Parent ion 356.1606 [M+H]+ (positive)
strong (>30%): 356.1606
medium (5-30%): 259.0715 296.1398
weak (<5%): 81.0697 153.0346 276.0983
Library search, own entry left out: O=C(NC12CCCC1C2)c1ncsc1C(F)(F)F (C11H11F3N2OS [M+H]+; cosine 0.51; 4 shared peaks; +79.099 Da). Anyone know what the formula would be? C19H21N3O4. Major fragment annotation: 296.1398 C17H18N3O2+; 259.0715 C13H11N2O4+. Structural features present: ester; amide; methoxy; benzene ring; pyrrolidine; pyrazole. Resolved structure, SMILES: COC(=O)Cc1cc(=O)n(-c2ccc(C(=O)N3C4CCC3CC4)cc2)[nH]1. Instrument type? Orbitrap ID-X. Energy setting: NCE 20%.
